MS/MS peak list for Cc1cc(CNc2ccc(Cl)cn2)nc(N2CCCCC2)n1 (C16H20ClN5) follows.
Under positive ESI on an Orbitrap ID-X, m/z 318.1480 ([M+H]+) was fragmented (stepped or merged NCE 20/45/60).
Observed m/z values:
data <- data.frame(mz_values = c(56.049, 80.049, 82.065, 84.081, 107.060, 108.068, 122.071, 123.079, 135.092, 136.087, 145.076, 147.079, 148.087, 162.103, 178.134, 190.134, 191.142, 260.095, 318.148),
  intensity_values = c(3, 3, 6, 27, 4, 9, 2, 11, 3, 3, 3, 4, 4, 41, 7, 32, 25, 6, 100))
